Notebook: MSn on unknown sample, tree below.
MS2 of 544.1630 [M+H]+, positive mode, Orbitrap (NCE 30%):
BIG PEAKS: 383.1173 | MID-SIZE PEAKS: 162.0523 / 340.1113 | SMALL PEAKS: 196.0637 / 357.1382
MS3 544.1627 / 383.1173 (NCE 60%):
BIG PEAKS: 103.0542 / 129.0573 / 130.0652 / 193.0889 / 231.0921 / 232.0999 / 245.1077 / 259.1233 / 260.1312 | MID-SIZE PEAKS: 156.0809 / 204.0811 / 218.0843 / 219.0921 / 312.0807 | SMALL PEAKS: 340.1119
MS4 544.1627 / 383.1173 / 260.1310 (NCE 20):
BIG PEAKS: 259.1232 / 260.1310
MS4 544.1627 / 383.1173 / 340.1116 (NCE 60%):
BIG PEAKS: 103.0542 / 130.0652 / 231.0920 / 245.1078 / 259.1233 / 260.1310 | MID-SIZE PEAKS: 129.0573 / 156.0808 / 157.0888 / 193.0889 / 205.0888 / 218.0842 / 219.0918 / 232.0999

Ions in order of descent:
C26H25F3N5O3S+, minus C7H6F3N gives C19H19N4O3S+, minus CH3N2O3S gives C18H16N2+
C26H25F3N5O3S+, minus C7H6F3N gives C19H19N4O3S+, minus CHNO gives C18H18N3O2S+
1. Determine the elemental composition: C26H24F3N5O3S
2. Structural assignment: n1(-c2ccc(S(N)(=O)=O)cc2)nc(CCCNC(=O)Nc2ccc(C(F)(F)F)cc2)cc1-c1ccccc1
3. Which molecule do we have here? PTUPB
